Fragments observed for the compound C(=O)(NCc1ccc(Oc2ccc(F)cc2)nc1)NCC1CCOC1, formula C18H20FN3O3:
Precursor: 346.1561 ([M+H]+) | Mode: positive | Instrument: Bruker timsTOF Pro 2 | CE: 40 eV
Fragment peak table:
mz = [67.055,85.065,102.092,122.040,133.040,147.061,174.072,190.067,202.067,219.093,245.073];
i = [3,5,6,3,7,2,9,5,99,4,100];
Ion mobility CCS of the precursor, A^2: 180.7
